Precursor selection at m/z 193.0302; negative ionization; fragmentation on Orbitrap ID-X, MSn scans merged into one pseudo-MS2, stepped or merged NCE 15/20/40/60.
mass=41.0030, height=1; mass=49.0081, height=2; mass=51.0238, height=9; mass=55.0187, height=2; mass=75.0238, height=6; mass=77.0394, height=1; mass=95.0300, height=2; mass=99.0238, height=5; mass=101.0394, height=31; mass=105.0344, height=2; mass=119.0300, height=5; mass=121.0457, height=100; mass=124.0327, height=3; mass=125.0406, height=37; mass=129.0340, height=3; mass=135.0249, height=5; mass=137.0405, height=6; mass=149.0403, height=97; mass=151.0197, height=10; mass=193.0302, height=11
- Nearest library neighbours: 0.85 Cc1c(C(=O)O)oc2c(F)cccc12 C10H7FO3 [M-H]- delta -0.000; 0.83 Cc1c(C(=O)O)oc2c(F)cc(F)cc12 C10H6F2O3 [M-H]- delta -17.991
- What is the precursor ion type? [M-H]-
- Formulas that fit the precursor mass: C6H6N6S (+0.1 ppm), C7H12Cl2N2 (-1.4 ppm), C5H8ClFN4O (+2.1 ppm), C10H7FO3 (-2.3 ppm), C13H6O2 (+3.6 ppm); 6 CHNOPSFCl formulas within 5 ppm
- Neutral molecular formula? C10H7FO3
- Structural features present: carboxylic acid, benzene ring, furan, aryl fluoride
- What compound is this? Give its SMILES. O=C(O)Cc1coc2cc(F)ccc12
